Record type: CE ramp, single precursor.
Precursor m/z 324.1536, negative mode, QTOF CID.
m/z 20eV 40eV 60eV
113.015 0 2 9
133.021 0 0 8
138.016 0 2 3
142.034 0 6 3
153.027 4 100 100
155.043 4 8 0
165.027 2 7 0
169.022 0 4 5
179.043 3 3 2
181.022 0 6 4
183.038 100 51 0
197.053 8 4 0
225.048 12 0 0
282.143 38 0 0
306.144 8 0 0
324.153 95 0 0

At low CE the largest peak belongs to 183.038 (C8H5F2N2O-); by high CE, 153.027 (C7H3F2N2-) is largest.
ADDUCT	[M-H]-
FORMULA	C16H21F2N3O2
SMILES	CC(=O)Nc1cc(F)c(F)cc1NCC(=O)N1CCCC(C)C1
NAME	N-(4,5-difluoro-2-{[2-(3-methylpiperidin-1-yl)-2-oxoethyl]amino}phenyl)acetamide
